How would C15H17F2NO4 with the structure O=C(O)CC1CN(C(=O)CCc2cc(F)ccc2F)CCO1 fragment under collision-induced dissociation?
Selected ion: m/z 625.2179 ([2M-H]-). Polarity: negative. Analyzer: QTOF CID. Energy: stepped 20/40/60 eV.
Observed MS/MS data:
#mz	Intensity (%)
137.0404	2
144.0666	10
165.0355	25
185.0424	42
312.1051	100
